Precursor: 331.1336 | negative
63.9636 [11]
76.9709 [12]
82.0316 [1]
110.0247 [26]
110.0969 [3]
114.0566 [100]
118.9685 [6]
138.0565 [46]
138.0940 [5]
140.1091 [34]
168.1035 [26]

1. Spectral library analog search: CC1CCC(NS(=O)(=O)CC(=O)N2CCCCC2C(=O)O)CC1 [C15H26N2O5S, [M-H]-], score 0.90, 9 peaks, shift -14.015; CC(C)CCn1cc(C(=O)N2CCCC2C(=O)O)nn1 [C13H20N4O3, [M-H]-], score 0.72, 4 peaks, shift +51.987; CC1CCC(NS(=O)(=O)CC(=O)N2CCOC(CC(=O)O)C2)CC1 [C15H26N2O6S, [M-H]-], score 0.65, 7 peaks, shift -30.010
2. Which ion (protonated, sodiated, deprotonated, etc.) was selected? [M-H]-
3. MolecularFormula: C14H24N2O5S
4. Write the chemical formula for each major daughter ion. 138.0565 C7H8NO2-, 118.9685 C2HNO3S-, 114.0566 C5H8NO2-, 110.0969 C7H12N-, 110.0247 C5H4NO2-, 76.9709 CHO2S-, 63.9636 O2S-
5. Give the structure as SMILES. CC1CCC(NS(=O)(=O)CC(=O)N2CCCC2C(=O)O)CC1
6. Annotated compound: 1-{2-[(4-methylcyclohexyl)sulfamoyl]acetyl}pyrrolidine-2-carboxylic acid
7. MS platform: Bruker timsTOF Pro 2
8. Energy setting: 60 eV
9. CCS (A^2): 175.7
